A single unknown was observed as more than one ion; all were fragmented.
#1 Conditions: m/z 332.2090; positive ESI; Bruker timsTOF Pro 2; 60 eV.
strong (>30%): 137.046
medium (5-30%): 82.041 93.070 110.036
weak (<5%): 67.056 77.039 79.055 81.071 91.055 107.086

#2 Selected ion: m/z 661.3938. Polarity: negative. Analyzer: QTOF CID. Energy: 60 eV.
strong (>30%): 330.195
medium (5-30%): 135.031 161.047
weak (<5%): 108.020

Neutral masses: 331.2017 from 332.2090 as [M+H]+, 331.2005 from 661.3938 as [2M-H]-.
1. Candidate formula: C17H25N5O2
2. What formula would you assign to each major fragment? from the [M+H]+ precursor, 137.046 C5H5N4O+, 93.070 C7H9+, 79.055 C6H7+, 77.039 C6H5+
3. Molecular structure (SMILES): CC(NC(=O)CCCC1CCCCC1)c1nnc2c(=O)[nH]ccn12
